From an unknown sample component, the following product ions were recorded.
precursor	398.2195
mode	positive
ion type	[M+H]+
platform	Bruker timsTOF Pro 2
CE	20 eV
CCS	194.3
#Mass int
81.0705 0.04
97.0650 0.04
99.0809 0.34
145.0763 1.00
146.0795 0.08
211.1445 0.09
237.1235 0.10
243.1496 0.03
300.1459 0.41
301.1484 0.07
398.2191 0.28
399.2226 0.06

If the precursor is [M+H]+, then M = 398.2195 - 1.0073 = 397.2122 Da.
10 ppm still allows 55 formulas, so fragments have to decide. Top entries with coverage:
C19H32N3O4P -2.1 ppm, 94%
C21H27N5O3 +2.1 ppm, 94%
C16H28ClN9O +4.3 ppm, 94%
C16H25F2N9O -7.0 ppm, 94%
Candidate C21H27N5O3 preferred (+2.1 ppm, RDBE 11); candidates such as C19H32N3O4P achieve the same coverage only with more heteroatom kinds.
Candidate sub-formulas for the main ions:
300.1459 C15H18N5O2+, loss of C6H10O
237.1235 C12H17N2O3+, loss of C9H11N3
211.1445 C11H19N2O2+, loss of C10H9N3O
145.0763 C9H9N2+, loss of C12H19N3O3
99.0809 C6H11O+, loss of C15H17N5O2
97.0650 C6H9O+, loss of C15H19N5O2
81.0705 C6H9+, loss of C15H19N5O3
These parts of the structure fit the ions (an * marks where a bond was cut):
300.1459 *Oc1c(C(=O)NCc2ccc3cnn(C)c3c2)c(C)nn1C
237.1235 *C(=O)c1c(C)nn(C)c1OCC1CCCCO1
211.1445 *c1c(C)nn(C)c1OCC1CCCCO1
145.0763 *Cc1ccc2cnn(C)c2c1
The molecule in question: 1,3-dimethyl-N-[(1-methyl-1H-indazol-6-yl)methyl]-5-[(oxan-2-yl)methoxy]-1H-pyrazole-4-carboxamide (C21H27N5O3), SMILES Cc1nn(C)c(OCC2CCCCO2)c1C(=O)NCc1ccc2cnn(C)c2c1.
